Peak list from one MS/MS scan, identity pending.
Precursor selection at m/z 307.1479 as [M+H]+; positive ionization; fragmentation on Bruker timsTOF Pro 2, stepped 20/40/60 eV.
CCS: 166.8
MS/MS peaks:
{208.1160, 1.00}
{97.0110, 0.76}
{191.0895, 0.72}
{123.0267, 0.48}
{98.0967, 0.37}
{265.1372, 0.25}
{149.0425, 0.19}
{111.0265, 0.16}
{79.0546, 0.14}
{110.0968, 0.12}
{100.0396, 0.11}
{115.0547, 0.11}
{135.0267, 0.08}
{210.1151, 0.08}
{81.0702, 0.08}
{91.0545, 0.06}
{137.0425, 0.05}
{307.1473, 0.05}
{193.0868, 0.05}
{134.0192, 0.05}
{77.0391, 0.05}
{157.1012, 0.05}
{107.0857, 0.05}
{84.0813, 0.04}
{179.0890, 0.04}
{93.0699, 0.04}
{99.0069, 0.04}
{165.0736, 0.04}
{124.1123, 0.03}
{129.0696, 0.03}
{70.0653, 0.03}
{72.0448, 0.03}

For [M+H]+ the neutral molecule weighs 307.1479 - 1.0073 = 306.1406.
Of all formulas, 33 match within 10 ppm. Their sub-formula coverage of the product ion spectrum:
C16H22N2O2S +1.4 ppm, 98%
C9H19FN8OS +6.4 ppm, 95%
C14H21F3N2S +9.4 ppm, 87%
Scoring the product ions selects C16H22N2O2S (mass error +1.4 ppm, RDBE 7).
Sub-formulas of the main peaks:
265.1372 C14H21N2OS+, loss of ketene (C2H2O)
208.1160 C12H18NS+, loss of C4H5NO2
191.0895 C12H15S+, loss of C4H8N2O2
149.0425 C9H9S+, loss of C7H14N2O2
123.0267 C7H7S+, loss of C9H16N2O2
111.0265 C6H7S+, loss of C10H16N2O2
110.0968 C7H12N+, loss of C9H11NO2S
98.0967 C6H12N+, loss of C10H11NO2S
79.0546 C6H7+, loss of C10H16N2O2S
Proposed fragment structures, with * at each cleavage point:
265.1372 *NCC(=O)N1CCCCCC1C=Cc1cccs1
208.1160 *N1CCCCCC1C=Cc1cccs1
191.0895 *CCCCCC(*)C=Cc1cccs1
149.0425 *CCC(*)C=Cc1cccs1
Candidate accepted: CC(=O)NCC(=O)N1CCCCCC1C=Cc1cccs1, C16H22N2O2S.
